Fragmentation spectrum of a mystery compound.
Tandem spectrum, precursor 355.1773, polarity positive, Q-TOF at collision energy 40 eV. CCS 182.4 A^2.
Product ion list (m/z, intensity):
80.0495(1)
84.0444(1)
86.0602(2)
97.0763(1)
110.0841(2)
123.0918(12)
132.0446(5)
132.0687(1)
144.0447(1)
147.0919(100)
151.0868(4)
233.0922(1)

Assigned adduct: [M+H]+. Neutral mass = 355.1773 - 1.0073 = 354.1700 Da.
Mass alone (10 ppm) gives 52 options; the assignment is C19H22N4O3, error +2.4 ppm, RDBE 11.
Product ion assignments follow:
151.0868 C8H11N2O+, loss of C11H12N2O2
147.0919 C9H11N2+, loss of C10H12N2O3
132.0446 C8H6NO+, loss of C11H17N3O2
123.0918 C7H11N2+, loss of C12H12N2O3
All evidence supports C19H22N4O3 with the connectivity COC1CC(c2nc(C)c(C)[nH]2)N(C(=O)COc2ccc(C#N)cc2)C1.
